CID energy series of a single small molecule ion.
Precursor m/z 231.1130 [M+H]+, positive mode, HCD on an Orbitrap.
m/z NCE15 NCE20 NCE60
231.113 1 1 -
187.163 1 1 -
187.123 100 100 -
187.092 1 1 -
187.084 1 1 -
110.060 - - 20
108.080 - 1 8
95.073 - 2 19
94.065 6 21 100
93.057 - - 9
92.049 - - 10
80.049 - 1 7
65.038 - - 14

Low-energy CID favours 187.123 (C12H15N2+), whereas high-energy CID favours 94.065 (C6H8N+).
Q: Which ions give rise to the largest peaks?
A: 187.123 C12H15N2+; 110.060 C6H8NO+; 95.073 C6H9N+; 94.065 C6H8N+
Q: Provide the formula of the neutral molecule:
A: C13H14N2O2
Q: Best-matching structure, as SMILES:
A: Cc1cc(C(=O)O)c(C)n1Cc1ccccn1
